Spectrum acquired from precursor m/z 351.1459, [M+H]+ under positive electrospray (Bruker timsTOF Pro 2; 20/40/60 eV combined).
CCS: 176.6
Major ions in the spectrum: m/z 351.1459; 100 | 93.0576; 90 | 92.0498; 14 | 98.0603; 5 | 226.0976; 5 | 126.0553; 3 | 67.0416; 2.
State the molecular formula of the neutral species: C19H18N4O3
Structure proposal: O=C1CC(c2nc(-c3cccc(OCc4cccnc4)c3)no2)CCN1
